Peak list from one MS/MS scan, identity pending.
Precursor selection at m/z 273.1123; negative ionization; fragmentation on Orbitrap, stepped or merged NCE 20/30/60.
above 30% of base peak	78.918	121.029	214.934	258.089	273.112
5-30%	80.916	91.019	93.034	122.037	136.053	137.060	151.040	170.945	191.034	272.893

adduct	[M-H]-
neutral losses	CH3 (a methyl radical) to 258.089
formula	C16H18O4
rdbe	8
groups	phenol; methoxy; benzene ring
name	Gigantol
smiles	COc1cc(O)cc(CCc2ccc(OC)c(O)c2)c1
